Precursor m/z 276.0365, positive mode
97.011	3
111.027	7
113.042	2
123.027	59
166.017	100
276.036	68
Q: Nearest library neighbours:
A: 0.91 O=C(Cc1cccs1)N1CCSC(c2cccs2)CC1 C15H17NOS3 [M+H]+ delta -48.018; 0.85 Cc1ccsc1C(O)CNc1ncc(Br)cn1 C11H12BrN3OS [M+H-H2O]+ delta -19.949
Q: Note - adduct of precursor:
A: [M+H]+
Q: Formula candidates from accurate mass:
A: C13H10ClN3S (+3.0 ppm), C9H10ClN3O5 (-6.1 ppm), C8H16ClFNO2PS (-7.2 ppm), C10H14ClN3S2 (-9.2 ppm); 37 CHNOPSFCl formulas within 10 ppm
Q: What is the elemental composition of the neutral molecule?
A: C13H10ClN3S
Q: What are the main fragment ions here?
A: 166.017 C7H5ClN3+, 123.027 C7H7S+, 111.027 C6H7S+
Q: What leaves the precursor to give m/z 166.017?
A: C6H6S
Q: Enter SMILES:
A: N#Cc1cnc(N2CCc3sccc3C2)c(Cl)c1
Q: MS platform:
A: Bruker timsTOF Pro 2
Q: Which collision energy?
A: 20 eV
Q: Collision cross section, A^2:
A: 160.8
